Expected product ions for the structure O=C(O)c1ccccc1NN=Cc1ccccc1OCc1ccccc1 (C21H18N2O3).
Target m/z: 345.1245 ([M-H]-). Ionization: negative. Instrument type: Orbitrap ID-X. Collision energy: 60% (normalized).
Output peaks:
90.0345 [0.11] C6H4N- | 91.0419 [0.68] | 92.0496 [0.36] | 118.0288 [1.00] | 135.0315 [0.13]
